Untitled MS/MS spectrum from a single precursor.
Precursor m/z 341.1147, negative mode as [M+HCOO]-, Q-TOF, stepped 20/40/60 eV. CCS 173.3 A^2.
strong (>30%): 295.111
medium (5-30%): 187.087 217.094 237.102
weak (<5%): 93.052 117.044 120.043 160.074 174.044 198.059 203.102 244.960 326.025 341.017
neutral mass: 296.1172
precursor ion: C15H18FN2O6-
fragments: 295.111 C14H16FN2O4-; 187.087 C11H11N2O-
neutral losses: CH2O2 (formic acid from the adduct) to 295.111
formula: C14H17FN2O4
rdbe: 7
groups: amide, alcohol, benzene ring, pyrrolidine
smiles: O=C(c1ccc(OCC(N)=O)cc1)N1CC(F)CC1CO
